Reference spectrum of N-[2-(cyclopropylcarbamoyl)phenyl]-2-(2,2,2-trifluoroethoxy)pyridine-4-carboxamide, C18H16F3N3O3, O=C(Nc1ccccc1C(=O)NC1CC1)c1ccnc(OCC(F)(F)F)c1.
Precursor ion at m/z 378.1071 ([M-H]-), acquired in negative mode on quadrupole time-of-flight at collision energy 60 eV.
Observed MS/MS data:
```text
93.0218 <100> [C5H3NO-]
116.0139 <5> [C7H2NO-]
118.0292 <9> [C7H4NO-]
119.0245 <7> [C6H3N2O-]
136.0202 <44> [C7H3FNO-]
145.0405 <43> [C8H5N2O-]
156.0267 <41> [C7H4F2NO-]
161.0349 <4> [C8H5N2O2-]
176.0325 <24> [C7H5F3NO-]
201.0671 <6> [C11H9N2O2-]
211.0507 <7> [C12H7N2O2-]
236.0462 <10> [C13H6N3O2-]
```
Collision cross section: 186.3
